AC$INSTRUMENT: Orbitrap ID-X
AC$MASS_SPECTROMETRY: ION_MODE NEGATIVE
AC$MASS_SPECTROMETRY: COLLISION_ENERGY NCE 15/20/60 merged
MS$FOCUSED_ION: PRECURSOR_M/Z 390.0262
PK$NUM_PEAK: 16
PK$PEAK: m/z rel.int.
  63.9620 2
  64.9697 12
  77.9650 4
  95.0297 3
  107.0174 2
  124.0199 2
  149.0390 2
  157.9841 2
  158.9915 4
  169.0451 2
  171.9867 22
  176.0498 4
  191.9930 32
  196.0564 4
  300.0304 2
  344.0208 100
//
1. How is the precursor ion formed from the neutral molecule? [M+HCOO]-
2. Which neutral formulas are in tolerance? C14H10F3NO4S (-0.8 ppm), C16H8FNO7 (-1.4 ppm), C8H10ClF2N5O6 (-2.2 ppm), C11H11N3O8S (+3.8 ppm), C13H9F2NO8 (-4.7 ppm); 56 CHNOPSFCl formulas within 5 ppm
3. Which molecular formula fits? C14H10F3NO4S
4. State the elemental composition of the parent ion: C15H11F3NO6S-
5. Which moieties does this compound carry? carboxylic acid, sulfonamide, benzene ring, aryl fluoride
6. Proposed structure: O=C(O)c1ccc(F)c(CNS(=O)(=O)c2ccc(F)cc2F)c1
